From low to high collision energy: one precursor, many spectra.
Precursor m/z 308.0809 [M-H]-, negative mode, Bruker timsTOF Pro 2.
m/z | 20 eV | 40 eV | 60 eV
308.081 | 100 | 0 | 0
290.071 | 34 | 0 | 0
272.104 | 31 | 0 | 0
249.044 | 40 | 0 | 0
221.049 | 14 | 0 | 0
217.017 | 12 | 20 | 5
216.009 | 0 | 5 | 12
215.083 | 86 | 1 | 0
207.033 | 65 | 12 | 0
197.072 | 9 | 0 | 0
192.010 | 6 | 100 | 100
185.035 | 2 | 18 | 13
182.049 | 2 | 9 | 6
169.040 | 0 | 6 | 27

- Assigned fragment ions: 290.071 C14H13ClN3O2-, 272.104 C14H14N3O3-, 249.044 C12H10ClN2O2-, 221.049 C11H10ClN2O-, 217.017 C11H6ClN2O-, 215.083 C12H11N2O2-, 207.033 C10H8ClN2O-, 169.040 C10H5N2O-
- Neutral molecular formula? C14H16ClN3O3
- Structure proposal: CNC(=O)C(O)CNc1c(Cl)cnc2ccc(OC)cc12
